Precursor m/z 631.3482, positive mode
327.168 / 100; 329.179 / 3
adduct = [2M+Na]+
neutral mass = 304.1787
formula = C17H24N2O3
rdbe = 7
instrument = Bruker timsTOF Pro 2
collision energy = 40 eV
ccs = 261.8
